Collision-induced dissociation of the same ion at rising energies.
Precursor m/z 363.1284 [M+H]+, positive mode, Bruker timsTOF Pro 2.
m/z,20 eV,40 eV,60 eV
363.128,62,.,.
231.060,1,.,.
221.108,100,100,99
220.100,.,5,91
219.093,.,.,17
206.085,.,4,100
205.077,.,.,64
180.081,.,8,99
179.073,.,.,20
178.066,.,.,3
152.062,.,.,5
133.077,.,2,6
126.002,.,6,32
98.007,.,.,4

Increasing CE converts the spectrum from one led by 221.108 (C15H13N2+) to one led by 206.085 (C14H10N2+).
{"formula": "C20H18N4OS", "smiles": "Cc1nc(C(=O)NC(c2ccccc2)c2nc3ccccc3n2C)cs1"}
